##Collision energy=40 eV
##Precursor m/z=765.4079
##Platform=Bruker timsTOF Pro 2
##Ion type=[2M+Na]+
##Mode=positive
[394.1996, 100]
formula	C22H29NO4
